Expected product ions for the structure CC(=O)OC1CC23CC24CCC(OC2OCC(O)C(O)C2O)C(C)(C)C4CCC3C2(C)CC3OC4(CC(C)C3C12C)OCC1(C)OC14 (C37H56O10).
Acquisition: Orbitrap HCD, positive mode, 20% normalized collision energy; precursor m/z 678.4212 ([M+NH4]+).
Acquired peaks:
mz, Relative
469.331, 35
451.321, 100
433.311, 51
415.300, 15
395.293, 11
393.280, 16
377.285, 11
365.285, 21
337.253, 12
321.258, 12
311.238, 18
201.164, 14
187.148, 18
139.075, 17
123.080, 15
95.049, 13
